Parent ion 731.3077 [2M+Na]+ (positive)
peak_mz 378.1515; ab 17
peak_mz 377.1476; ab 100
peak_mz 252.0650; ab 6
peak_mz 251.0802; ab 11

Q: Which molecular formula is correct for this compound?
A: C20H22N2O4
Q: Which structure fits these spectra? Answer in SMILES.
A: O=C(NC1(C(=O)O)CCCCC1)c1cccc(OCc2cccnc2)c1
Q: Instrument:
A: Bruker timsTOF Pro 2
Q: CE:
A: 20/40/60 eV combined
Q: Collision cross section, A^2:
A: 270.6
